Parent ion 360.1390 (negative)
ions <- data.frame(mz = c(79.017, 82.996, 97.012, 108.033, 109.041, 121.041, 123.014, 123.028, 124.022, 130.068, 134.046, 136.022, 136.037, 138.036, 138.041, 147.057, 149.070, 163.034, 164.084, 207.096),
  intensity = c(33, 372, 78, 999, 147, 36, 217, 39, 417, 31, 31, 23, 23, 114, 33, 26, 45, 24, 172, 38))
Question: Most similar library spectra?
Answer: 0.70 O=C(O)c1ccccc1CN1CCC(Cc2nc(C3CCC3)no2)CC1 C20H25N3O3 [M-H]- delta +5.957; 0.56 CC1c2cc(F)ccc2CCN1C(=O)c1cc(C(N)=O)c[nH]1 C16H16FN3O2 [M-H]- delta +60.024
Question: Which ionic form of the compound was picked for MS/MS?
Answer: [M-H]-
Question: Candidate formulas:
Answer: C18H23N3O3S (+0.7 ppm), C21H19F4N (+2.5 ppm), C12H24N7O2PS (+3.6 ppm), C14H29ClFNO4S (-7.5 ppm); 76 CHNOPSFCl formulas within 10 ppm
Question: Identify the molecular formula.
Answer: C18H23N3O3S
Question: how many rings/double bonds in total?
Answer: 9
Question: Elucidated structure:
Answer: O=C(O)c1sccc1CN1CCC(Cc2nc(C3CCC3)no2)CC1
Question: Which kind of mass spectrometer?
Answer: Bruker timsTOF Pro 2
Question: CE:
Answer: 60 eV
Question: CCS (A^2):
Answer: 199.1
